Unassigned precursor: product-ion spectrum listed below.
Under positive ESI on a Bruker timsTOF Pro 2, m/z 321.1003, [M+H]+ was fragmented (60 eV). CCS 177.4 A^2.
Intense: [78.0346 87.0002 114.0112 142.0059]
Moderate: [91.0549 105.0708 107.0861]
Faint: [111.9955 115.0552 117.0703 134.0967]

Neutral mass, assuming [M+H]+: 321.1003 - 1.0073 = 320.0930 Da.
Elemental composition C16H17ClN2O3 (+0.8 ppm, RDBE 9), picked from 76 formulas within 10 ppm.
Product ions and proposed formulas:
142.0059 C6H5ClNO+, loss of C10H13NO2
114.0112 C5H5ClN+, loss of C11H13NO3
107.0861 C8H11+, loss of C8H7ClN2O3
91.0549 C7H7+, loss of C9H11ClN2O3; benzyl/tropylium
78.0346 C5H4N+, loss of C11H14ClNO3
Fragment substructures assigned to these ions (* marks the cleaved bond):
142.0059 *C(=O)c1cc(Cl)cn1C
114.0112 *c1cc(Cl)cn1C
107.0861 *c1cc(C)cc(C)c1
78.0346 *c1cc(*)n(C)c1
Structure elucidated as c1(C)cc(C)cc(C(NC(=O)c2cc(Cl)cn2C)C(=O)O)c1; its formula is C16H17ClN2O3.
